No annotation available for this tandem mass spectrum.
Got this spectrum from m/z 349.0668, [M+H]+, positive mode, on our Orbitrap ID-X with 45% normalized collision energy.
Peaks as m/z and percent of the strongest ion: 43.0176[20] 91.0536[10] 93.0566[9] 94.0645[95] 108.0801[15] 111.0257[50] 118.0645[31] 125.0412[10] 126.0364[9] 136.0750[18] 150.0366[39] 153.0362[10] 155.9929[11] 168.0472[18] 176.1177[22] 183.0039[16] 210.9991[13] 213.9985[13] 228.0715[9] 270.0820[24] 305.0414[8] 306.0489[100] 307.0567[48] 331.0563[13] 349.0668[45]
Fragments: 307.0567 C14H15N2O2S2+; 306.0489 C14H14N2O2S2+; 150.0366 C8H8NS+; 111.0257 C6H7S+; 94.0645 C6H8N+
Formula: C16H16N2O3S2
Smiles: N(c1ccc(S(C)(=O)=O)cc1)c1nc(-c2cc(C)oc2C)cs1
